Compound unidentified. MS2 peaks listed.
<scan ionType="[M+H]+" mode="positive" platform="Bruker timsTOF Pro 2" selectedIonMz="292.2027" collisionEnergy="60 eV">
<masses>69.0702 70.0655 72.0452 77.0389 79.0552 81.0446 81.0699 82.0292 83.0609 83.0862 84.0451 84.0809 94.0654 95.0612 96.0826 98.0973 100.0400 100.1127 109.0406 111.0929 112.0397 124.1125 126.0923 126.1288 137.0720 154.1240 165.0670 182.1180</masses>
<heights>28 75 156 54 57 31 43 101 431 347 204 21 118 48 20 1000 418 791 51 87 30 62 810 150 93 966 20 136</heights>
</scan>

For [M+H]+ the neutral molecule weighs 292.2027 - 1.0073 = 291.1954.
Neutral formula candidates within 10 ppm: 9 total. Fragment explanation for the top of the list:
C13H26FN3O3 -1.4 ppm, 88%
C16H25N3O2 +2.6 ppm, 100%
C9H22FN9O +7.9 ppm, 89%
Annotation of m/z 165.0670 as C8H9N2O2+ requires C16H25N3O2; C9H22FN9O cannot supply it.
Given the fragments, C16H25N3O2 is the most plausible formula (+2.6 ppm; RDBE 6).
Observed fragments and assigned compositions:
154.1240 C9H16NO+, loss of C7H10N2O
126.0923 C7H12NO+, loss of C9H14N2O
100.1127 C6H14N+, loss of C10H12N2O2
98.0973 C6H12N+, loss of C10H14N2O2
83.0609 C4H7N2+, loss of C12H19NO2
The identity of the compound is O=C(CCc1nc(C2CCCC2)no1)N1CCCCCC1, formula C16H25N3O2.
